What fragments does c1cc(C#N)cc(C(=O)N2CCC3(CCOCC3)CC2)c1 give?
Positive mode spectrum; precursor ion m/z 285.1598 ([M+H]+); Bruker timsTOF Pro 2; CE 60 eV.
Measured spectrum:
75.0237,6.6(C6H3+) 77.0400,2.4(C6H5+) 91.0550,2.4(C7H7+) 102.0347,100.0(C7H4N+) 120.0457,5.4(C7H6NO+) 130.0295,51.5(C8H4NO+) 130.0409,18.1(C9H6O+)
